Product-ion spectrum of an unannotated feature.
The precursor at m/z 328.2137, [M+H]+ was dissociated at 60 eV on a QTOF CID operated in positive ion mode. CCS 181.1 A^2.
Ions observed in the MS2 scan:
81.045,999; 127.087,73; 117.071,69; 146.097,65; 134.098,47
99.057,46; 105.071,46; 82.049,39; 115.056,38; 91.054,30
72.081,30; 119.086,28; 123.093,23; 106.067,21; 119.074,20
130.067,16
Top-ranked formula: C18H25N5O
Write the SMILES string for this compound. CCC(CNC(=O)NCc1cc[nH]n1)N1CCc2ccccc2C1
What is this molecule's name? 3-[(1H-pyrazol-3-yl)methyl]-1-[2-(1,2,3,4-tetrahydroisoquinolin-2-yl)butyl]urea
